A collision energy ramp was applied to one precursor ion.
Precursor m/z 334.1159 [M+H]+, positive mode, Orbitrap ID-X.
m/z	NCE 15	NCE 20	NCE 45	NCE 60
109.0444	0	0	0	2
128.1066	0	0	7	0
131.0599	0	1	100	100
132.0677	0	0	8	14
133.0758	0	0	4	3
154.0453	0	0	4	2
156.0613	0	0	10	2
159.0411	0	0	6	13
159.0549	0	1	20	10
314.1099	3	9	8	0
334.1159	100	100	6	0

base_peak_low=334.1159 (C17H15F3N3O+); base_peak_high=131.0599 (C8H7N2+)
1. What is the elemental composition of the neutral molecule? C17H14F3N3O
2. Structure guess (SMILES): c12cccnc1[nH]cc2CC(=O)NCc1ccc(C(F)(F)F)cc1
3. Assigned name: 2-{1H-PYRROLO[2,3-B]PYRIDIN-3-YL}-N-{[4-(TRIFLUOROMETHYL)PHENYL]METHYL}ACETAMIDE
